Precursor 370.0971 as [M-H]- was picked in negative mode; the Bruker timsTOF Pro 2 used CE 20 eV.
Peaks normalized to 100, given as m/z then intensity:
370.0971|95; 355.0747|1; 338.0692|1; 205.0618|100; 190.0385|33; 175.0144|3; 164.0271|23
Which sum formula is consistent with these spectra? C19H18ClN3O3
Translate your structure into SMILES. COc1ccc(NC(C)=O)cc1NC(=O)c1c(Cl)c2ccccc2n1C
Give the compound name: 3-chloro-N-(5-acetamido-2-methoxyphenyl)-1-methyl-1H-indole-2-carboxamide
